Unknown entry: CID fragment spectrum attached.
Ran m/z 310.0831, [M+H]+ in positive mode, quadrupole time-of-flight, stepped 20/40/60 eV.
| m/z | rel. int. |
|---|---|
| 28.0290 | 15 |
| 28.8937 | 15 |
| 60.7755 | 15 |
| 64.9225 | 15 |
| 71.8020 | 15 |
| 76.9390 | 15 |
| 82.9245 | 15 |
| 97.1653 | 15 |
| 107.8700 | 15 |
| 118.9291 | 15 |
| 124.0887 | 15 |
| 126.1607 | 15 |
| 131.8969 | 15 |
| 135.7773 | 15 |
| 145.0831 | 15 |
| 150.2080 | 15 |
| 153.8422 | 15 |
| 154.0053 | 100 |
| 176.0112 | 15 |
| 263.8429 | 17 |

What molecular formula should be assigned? C15H16ClNO4
Structure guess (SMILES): C1CCC2(C(=O)Nc3ccc(C(=O)O)c(Cl)c3)CCOC12
Any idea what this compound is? rac-4-[(3aR,6aS)-hexahydro-2H-cyclopenta[b]furan-3a-amido]-2-chlorobenzoic acid
